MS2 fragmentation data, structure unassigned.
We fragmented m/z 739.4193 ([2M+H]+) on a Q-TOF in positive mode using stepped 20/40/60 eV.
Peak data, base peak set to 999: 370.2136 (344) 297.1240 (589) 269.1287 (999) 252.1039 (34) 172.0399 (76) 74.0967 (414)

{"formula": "C21H27N3O3", "rdbe": "10", "groups": "amide; benzene ring; pyridine", "smiles": "CCN(CC)C(=O)C1(NC(=O)c2cc3ccccc3c(=O)[nH]2)CCCCC1"}
